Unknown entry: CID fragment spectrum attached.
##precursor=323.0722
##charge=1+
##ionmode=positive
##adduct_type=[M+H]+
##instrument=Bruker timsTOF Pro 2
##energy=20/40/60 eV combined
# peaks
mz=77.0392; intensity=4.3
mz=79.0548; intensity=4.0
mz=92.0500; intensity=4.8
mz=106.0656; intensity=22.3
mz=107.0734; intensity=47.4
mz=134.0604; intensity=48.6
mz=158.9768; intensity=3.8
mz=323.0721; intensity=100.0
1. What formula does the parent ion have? C16H17Cl2N2O+
2. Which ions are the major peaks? 158.9768 C7H5Cl2+; 134.0604 C8H8NO+; 107.0734 C7H9N+; 106.0656 C7H8N+; 92.0500 C6H6N+; 77.0392 C6H5+
3. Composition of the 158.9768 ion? C7H5Cl2+
4. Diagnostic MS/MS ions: 77.0392 = phenyl
5. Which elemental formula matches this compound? C16H16Cl2N2O
6. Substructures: amide, benzene ring, pyridine, aryl chloride
7. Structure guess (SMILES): Cc1ccc(CC(=O)N(C)Cc2ccc(Cl)c(Cl)c2)cn1
